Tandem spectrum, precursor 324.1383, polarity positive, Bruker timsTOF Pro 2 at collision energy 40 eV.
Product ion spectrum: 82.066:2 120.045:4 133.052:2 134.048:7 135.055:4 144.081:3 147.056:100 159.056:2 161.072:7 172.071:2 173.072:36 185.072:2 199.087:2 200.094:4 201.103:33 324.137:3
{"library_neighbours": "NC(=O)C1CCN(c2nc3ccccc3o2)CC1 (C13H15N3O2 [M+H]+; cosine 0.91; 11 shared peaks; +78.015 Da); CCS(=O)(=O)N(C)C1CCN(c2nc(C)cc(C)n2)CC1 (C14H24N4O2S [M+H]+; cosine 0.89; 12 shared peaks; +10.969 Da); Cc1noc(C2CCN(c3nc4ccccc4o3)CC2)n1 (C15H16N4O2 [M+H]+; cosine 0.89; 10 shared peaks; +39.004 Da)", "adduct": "[M+H]+", "neutral_mass": "323.1304", "formula": "C15H21N3O3S", "smiles": "CCCS(=O)(=O)NC1CCN(c2nc3ccccc3o2)CC1", "name": "N-[1-(1,3-benzoxazol-2-yl)piperidin-4-yl]propane-1-sulfonamide"}
